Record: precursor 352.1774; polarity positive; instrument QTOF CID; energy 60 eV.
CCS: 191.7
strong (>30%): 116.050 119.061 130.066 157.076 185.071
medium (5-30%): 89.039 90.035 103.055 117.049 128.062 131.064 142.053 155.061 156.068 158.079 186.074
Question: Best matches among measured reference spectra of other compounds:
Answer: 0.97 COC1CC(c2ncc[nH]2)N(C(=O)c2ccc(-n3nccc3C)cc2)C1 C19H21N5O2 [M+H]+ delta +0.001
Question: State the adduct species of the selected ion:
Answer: [M+H]+
Question: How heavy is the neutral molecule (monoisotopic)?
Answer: 351.1695
Question: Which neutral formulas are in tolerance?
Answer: C16H30FNO2S2 (-0.2 ppm), C19H21N5O2 (+1.7 ppm), C15H26FNO7 (+2.3 ppm), C16H31ClNO3P (-8.2 ppm); 41 CHNOPSFCl formulas within 10 ppm
Question: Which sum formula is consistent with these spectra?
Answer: C19H21N5O2
Question: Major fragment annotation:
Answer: 185.071 C11H9N2O+; 157.076 C10H9N2+; 156.068 C10H8N2+; 155.061 C10H7N2+; 142.053 C9H6N2+; 130.066 C9H8N+; 119.061 C7H7N2+; 116.050 C8H6N+
Question: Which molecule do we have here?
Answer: 1-{4-[(4R)-2-(1H-imidazol-2-yl)-4-methoxypyrrolidine-1-carbonyl]phenyl}-3-methyl-1H-pyrazole
Question: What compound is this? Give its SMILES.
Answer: COC1CC(c2ncc[nH]2)N(C(=O)c2ccc(-n3ccc(C)n3)cc2)C1
